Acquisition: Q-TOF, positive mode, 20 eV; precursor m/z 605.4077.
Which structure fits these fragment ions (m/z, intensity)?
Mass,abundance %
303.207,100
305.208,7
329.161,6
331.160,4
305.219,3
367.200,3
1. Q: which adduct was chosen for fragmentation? [2M+H]+
2. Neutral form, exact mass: 302.1994
3. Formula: C18H26N2O2
4. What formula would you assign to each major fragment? 303.207 C18H27N2O2+
